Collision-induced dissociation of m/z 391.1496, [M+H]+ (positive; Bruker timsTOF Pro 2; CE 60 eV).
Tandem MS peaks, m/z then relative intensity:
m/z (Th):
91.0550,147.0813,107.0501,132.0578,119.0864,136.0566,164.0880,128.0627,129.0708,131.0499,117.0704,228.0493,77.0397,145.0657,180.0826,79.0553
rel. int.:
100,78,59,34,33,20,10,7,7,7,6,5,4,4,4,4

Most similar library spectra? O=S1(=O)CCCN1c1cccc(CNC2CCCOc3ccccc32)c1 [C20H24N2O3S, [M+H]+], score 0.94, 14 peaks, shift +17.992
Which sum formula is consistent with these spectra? C20H23FN2O3S
MS2 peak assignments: 228.0493 C10H11FNO2S+; 164.0880 C10H11FN+; 136.0566 C8H7FN+; 117.0704 C9H9+
Output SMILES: O=S1(=O)CCCN1c1ccc(CNC2CCCOc3ccccc32)cc1F
